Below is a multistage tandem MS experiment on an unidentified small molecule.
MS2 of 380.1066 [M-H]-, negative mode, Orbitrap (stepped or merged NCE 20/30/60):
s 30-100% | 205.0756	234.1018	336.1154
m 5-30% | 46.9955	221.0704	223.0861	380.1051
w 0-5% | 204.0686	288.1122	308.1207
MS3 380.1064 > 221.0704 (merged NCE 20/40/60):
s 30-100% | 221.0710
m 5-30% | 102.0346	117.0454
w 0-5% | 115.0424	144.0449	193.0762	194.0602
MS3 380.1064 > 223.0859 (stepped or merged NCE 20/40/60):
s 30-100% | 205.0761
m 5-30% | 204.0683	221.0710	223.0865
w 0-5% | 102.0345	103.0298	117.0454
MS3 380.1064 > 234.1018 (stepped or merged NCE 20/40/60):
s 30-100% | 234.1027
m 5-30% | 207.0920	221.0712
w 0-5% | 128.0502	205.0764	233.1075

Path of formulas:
C20H18N3O3S- -(C6H9NO2S)-> C14H9N2O-
C20H18N3O3S- -(C6H7NO2S)-> C14H11N2O-
C20H18N3O3S- -(C5H6O3S)-> C15H12N3-
Q: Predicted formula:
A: C20H19N3O3S
Q: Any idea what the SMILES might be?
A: CSCCC(NC(=O)c1cc(-c2ccccn2)nc2ccccc12)C(=O)O
